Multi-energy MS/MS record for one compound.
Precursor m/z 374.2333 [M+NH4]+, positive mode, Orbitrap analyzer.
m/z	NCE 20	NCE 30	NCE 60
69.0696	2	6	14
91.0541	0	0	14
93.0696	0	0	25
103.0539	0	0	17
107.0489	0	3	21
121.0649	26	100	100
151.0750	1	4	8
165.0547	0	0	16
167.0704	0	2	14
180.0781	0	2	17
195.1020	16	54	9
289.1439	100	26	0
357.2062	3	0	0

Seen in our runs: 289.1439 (C17H21O4+) tops the low-energy scan, 121.0649 (C8H9O+) tops the high-energy scan.
Give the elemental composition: C22H28O4
Give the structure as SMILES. COc1cc(CCc2ccc(OCC=C(C)C)cc2)cc(OC)c1OC
